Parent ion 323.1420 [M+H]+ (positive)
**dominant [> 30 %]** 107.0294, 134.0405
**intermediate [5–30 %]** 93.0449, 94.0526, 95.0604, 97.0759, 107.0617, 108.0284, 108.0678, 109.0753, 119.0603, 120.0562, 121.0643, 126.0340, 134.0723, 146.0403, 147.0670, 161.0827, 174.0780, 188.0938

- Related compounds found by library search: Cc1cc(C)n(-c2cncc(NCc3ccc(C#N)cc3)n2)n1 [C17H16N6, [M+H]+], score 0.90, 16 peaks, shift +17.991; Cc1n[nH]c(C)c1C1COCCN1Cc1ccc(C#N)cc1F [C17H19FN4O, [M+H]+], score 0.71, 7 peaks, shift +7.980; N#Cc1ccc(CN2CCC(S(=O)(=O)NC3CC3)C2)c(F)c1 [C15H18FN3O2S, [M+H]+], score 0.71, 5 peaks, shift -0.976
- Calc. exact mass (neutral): 322.1342
- Formulas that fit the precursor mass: C17H15FN6 (+1.6 ppm), C13H20F6O2 (-6.3 ppm), C14H21F3N2OS (+6.4 ppm); 47 CHNOPSFCl formulas within 10 ppm
- Elemental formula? C17H15FN6
- Moieties: nitrile, benzene ring, pyrazole, aryl fluoride
- Structure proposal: Cc1cc(C)n(-c2cncc(NCc3ccc(C#N)cc3F)n2)n1
- Instrument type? Bruker timsTOF Pro 2
- Energy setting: 60 eV
- CCS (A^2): 175.0
